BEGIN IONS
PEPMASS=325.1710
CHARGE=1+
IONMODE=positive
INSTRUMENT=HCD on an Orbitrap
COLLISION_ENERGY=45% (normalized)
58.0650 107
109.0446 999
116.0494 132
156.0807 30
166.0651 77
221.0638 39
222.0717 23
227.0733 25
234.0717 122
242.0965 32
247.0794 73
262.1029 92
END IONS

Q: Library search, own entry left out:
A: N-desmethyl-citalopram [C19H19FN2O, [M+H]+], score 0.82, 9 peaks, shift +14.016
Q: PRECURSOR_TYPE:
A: [M+H]+
Q: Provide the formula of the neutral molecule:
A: C20H21FN2O
Q: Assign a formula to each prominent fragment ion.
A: 262.1029 C18H13FN+, 247.0794 C17H10FN+, 234.0717 C16H9FN+, 221.0638 C15H8FN+, 166.0651 C12H8N+, 116.0494 C8H6N+, 109.0446 C7H6F+, 58.0650 C3H8N+
Q: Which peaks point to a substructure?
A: 109.0446 = fluorobenzyl, 58.0650 = dimethyliminium
Q: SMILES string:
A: CN(C)CCCC1(c2ccc(F)cc2)OCc2cc(C#N)ccc21
Q: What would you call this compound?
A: Escitalopram
